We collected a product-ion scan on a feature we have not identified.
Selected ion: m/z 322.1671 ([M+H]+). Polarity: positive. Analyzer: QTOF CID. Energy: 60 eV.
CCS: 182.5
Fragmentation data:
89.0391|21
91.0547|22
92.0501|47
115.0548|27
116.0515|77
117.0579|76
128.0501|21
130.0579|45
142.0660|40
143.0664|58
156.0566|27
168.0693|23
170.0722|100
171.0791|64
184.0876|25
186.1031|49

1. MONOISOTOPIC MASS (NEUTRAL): 321.1590
2. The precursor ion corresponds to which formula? C18H20N5O+
3. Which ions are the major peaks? 186.1031 C11H12N3+; 170.0722 C10H8N3+; 92.0501 C6H6N+
4. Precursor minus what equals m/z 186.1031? C7H8N2O
5. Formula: C18H19N5O
6. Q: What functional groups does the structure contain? amide, pyridine, pyrazole
7. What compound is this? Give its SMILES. Cc1cccnc1NC(=O)c1cc(C2CC2)nc2c1c(C)nn2C
